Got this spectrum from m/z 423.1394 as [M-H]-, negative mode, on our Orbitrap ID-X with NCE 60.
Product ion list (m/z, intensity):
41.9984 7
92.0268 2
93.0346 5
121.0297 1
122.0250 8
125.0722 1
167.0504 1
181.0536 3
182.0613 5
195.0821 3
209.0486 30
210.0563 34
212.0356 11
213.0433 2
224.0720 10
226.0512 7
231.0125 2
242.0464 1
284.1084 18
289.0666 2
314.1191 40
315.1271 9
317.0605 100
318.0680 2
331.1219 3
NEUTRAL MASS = 424.1457
PRECURSOR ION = C23H23N2O4S-
FRAGMENTS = 315.1271 C21H17NO2-; 314.1191 C21H16NO2-; 224.0720 C14H10NO2-; 210.0563 C13H8NO2-; 209.0486 C13H7NO2-; 182.0613 C12H8NO-; 93.0346 C6H5O-; 41.9984 CNO-
DIAGNOSTIC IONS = 41.9984 = cyanate
FORMULA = C23H24N2O4S
RDBE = 13
GROUPS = amide, sulfonamide, benzene ring
SMILES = c1ccccc1CCOc1ccc(C(=O)Nc2ccc(S(=O)(=O)N(C)C)cc2)cc1
